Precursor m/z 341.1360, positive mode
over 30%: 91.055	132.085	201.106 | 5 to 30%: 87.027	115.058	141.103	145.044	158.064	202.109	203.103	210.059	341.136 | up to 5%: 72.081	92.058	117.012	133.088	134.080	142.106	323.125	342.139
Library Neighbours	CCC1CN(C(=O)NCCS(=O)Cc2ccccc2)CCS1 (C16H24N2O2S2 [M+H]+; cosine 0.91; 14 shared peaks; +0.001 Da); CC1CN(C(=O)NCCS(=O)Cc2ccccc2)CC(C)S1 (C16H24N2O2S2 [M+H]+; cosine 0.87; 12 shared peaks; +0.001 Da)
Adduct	[M+H]+
Candidate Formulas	C13H25FN2O3S2 (-1.0 ppm), C16H24N2O2S2 (+2.4 ppm), C14H29O3PS2 (-2.5 ppm), C15H21ClN4O3 (-4.4 ppm), C13H26Cl2N4S (+9.4 ppm); 66 CHNOPSFCl formulas within 10 ppm
Formula	C16H24N2O2S2
Fragments	201.106 C9H17N2OS+, 141.103 C7H13N2O+, 132.085 C6H14NS+, 91.055 C7H7+, 87.027 C4H7S+
Smiles	N(CCS(=O)Cc1ccccc1)C(=O)N1CCSC(C)(C)C1
Instrument	Bruker timsTOF Pro 2
Collision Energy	stepped 20/40/60 eV
Ccs	180.3
